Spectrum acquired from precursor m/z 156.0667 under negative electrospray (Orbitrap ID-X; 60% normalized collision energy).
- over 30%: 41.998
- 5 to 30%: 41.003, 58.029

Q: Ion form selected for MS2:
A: [M-H]-
Q: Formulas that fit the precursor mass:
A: C7H11NO3 (+0.5 ppm)
Q: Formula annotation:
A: C7H11NO3
Q: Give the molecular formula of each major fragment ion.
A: 58.029 C2H4NO-, 41.998 CNO-, 41.003 C2HO-
Q: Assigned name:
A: 2-(6-oxopiperidin-2-yl)acetic acid
Q: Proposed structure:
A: O=C(O)CC1CCCC(=O)N1
